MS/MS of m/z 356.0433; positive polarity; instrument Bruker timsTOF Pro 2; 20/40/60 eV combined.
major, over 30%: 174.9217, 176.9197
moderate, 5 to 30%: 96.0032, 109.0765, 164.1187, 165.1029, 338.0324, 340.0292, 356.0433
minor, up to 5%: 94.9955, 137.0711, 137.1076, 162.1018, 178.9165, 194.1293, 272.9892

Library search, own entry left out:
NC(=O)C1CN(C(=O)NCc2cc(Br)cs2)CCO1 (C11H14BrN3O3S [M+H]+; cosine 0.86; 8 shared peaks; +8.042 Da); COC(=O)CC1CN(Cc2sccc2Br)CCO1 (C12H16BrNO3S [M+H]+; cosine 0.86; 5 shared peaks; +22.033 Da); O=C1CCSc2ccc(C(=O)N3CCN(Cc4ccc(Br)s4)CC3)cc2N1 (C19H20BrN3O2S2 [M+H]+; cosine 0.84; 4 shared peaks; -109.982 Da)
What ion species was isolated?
[M+H]+
What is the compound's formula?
C14H18BrN3OS
What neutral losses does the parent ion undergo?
H2O (water) to 338.0324
Predicted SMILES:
CCn1ccnc1C1OCCC1NCc1sccc1Br
Name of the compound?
(2S,3S)-N-[(3-bromothiophen-2-yl)methyl]-2-(1-ethyl-1H-imidazol-2-yl)oxolan-3-amine
